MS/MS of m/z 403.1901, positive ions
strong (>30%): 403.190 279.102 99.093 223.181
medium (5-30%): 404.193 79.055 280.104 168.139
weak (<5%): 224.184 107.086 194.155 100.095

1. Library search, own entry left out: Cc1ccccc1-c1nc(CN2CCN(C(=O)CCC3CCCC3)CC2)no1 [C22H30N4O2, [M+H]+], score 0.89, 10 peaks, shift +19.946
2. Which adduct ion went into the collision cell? [M+H]+
3. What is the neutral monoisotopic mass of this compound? 402.1823
4. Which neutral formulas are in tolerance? C17H36FO3PS2 (+0.2 ppm), C18H30N2O6S (+0.9 ppm), C21H27ClN4O2 (+1.4 ppm), C19H28F6S (+3.1 ppm), C14H30N2O11 (-5.3 ppm); 113 CHNOPSFCl formulas within 10 ppm
5. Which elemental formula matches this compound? C21H27ClN4O2
6. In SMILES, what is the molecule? O=C(CCC1CCCC1)N1CCN(Cc2nc3ccc(Cl)cc3c(=O)[nH]2)CC1
7. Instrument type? Bruker timsTOF Pro 2
8. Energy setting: stepped 20/40/60 eV
9. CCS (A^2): 202.6
